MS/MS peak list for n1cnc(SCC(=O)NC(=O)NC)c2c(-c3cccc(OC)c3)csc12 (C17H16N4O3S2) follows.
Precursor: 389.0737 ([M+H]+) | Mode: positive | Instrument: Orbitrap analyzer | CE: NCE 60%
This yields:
tall [over 30%]: m/z 180.988, 226.031, 228.047, 239.027, 253.042, 254.050, 272.006, 273.015, 287.030
medium [5 to 30%]: m/z 196.021, 201.036, 211.032, 241.996, 244.012, 256.011, 257.991, 315.024
